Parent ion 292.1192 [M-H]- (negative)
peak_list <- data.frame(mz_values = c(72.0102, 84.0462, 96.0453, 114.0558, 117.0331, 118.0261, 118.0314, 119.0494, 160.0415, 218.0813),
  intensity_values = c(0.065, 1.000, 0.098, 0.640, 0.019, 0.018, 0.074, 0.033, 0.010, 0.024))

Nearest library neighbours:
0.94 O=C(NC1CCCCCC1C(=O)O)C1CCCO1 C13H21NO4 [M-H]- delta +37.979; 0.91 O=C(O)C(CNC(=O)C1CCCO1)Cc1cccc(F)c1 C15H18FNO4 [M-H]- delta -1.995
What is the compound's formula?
C15H19NO5
Fragment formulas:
114.0558 C5H8NO2-; 96.0453 C5H6NO-; 84.0462 C4H6NO-
Q: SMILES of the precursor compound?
COc1ccc(C(CC(=O)O)NC(=O)C2CCCO2)cc1
Which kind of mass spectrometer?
Bruker timsTOF Pro 2
Collision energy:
60 eV
CCS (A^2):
174.2
